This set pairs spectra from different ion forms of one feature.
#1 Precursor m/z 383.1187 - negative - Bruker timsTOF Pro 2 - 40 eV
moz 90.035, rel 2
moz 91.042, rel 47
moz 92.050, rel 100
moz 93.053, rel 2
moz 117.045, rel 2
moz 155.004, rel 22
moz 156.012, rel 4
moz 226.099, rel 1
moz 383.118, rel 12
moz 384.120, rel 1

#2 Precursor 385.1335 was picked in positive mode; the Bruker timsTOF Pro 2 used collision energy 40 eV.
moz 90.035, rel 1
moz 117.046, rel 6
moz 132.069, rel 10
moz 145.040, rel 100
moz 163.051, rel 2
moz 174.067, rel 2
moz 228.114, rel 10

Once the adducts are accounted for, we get 384.1260 from 383.1187 as [M-H]-, 384.1262 from 385.1335 as [M+H]+.
- Elemental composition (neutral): C19H20N4O3S
- Major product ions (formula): from the [M+H]+ precursor, 228.114 C13H14N3O+, 145.040 C8H5N2O+, 117.046 C7H5N2+
- Elucidated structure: O=C(c1cn2ccccc2n1)N1CCCC(S(=O)(=O)Nc2ccccc2)C1
